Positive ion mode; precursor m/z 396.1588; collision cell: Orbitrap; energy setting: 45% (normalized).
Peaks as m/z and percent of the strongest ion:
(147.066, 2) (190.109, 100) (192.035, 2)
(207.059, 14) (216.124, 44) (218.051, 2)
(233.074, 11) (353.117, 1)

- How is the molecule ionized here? [M+H]+
- Fragment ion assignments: 233.074 C12H13N2OS+; 216.124 C11H14N5+; 207.059 C10H11N2OS+; 190.109 C9H12N5+
- What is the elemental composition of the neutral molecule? C19H21N7OS
- Annotation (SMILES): COc1cccc2sc(N3CCN(c4nc(C)nc5c4cnn5C)CC3)nc12
